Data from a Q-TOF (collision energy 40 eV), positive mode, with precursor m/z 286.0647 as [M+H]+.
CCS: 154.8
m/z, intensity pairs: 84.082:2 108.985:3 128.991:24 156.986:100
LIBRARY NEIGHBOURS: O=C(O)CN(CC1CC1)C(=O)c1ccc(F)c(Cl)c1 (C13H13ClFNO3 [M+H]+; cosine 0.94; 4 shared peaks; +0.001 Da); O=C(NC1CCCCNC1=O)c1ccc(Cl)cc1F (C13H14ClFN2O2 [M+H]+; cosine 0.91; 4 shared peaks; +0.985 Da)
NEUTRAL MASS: 285.0568
CANDIDATE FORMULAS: C13H13ClFNO3 (+2.2 ppm), C11H10ClF2N5 (-6.5 ppm), C7H11F3N5O2P (-9.9 ppm); 42 CHNOPSFCl formulas within 10 ppm
FORMULA: C13H13ClFNO3
SMILES: O=C(O)C1CCCCN1C(=O)c1cccc(F)c1Cl
